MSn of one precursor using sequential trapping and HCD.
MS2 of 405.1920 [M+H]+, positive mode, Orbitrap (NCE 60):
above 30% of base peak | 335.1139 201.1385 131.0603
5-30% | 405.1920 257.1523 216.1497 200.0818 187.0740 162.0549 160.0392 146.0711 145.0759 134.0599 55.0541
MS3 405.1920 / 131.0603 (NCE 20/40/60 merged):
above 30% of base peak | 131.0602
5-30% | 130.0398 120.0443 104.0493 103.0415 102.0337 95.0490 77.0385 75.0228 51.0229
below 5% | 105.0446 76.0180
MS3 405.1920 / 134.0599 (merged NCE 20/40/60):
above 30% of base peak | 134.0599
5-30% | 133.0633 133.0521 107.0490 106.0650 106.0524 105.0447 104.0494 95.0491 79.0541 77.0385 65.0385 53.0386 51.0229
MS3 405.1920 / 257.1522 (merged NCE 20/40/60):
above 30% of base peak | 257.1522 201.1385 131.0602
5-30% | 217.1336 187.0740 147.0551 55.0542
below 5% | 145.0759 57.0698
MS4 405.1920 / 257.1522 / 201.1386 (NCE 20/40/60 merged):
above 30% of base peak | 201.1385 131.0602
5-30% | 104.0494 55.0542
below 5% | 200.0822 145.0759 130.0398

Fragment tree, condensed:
C23H25N4O3+, minus C15H18N2O3 gives C8H7N2+
C23H25N4O3+, minus C15H17N3O2 gives C8H8NO+
C23H25N4O3+, minus C8H6NO2 gives C15H19N3O+
1. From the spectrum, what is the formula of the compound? C23H24N4O3
2. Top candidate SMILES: CC1CCN(c2ccc(-c3noc(CN4C(=O)COc5ccccc54)n3)cc2)CC1
3. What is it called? 4-({3-[4-(4-METHYLPIPERIDIN-1-YL)PHENYL]-1,2,4-OXADIAZOL-5-YL}METHYL)-3,4-DIHYDRO-2H-1,4-BENZOXAZIN-3-ONE
